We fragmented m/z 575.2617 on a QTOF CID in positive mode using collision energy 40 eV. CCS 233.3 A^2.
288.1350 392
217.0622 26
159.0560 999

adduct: [2M+H]+
neutral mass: 287.1270
formula: C15H17N3O3
fragments: 288.1350 C15H18N3O3+; 159.0560 C9H7N2O+
smiles: Cn1cnc2cc(C(=O)OCC(=O)N3CCCC3)ccc21
